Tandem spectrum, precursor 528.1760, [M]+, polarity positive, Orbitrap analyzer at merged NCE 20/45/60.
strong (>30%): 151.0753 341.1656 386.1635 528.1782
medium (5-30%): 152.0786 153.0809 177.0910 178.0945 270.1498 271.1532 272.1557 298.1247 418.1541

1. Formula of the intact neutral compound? C29H26N3O7+
2. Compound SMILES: CN(C)c1ccc2c(-c3ccc(C(=O)ON4C(=O)CCC4=O)cc3C(=O)O)c3ccc(=[N+](C)C)cc-3oc2c1
